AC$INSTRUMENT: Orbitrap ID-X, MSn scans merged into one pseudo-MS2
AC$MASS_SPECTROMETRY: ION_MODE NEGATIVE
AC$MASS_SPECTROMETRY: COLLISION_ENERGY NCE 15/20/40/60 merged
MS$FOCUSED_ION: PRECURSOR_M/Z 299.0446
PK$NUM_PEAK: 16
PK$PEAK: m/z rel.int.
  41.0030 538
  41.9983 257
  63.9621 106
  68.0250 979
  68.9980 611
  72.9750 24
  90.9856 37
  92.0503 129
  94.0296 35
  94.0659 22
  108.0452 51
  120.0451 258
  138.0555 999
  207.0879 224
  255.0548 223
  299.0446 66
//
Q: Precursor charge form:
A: [M-H]-
Q: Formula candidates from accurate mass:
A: C8H14FN2O7P (-1.3 ppm), C8H14F2N4O2S2 (-2.5 ppm), C10H12N4O5S (-3.2 ppm); 34 CHNOPSFCl formulas within 5 ppm
Q: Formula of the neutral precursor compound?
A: C10H12N4O5S
Q: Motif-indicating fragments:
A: 41.9983 = cyanate
Q: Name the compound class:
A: Organic acids and derivatives > Carboxylic acids and derivatives > Amino acids, peptides, and analogues
Q: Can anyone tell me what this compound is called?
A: Tazobactam
Q: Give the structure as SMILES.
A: CC1(Cn2ccnn2)C(C(=O)O)N2C(=O)CC2S1(=O)=O
